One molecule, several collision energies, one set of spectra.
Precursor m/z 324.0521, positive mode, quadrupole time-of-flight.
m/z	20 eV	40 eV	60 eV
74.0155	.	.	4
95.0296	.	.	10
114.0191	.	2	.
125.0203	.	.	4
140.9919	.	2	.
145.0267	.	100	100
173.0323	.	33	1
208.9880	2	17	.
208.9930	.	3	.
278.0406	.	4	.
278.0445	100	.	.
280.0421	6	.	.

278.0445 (C11H11F3NO2S+) rules the low-energy spectrum, and 145.0267 (C7H4F3+) rules the high-energy one.
Question: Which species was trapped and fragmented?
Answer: [M+H]+
Question: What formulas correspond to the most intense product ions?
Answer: 278.0445 C11H11F3NO2S+, 208.9880 C7H4F3O2S+, 145.0267 C7H4F3+
Question: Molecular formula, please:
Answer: C12H12F3NO4S
Question: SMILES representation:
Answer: O=C(O)C1CCCN1S(=O)(=O)c1cccc(C(F)(F)F)c1
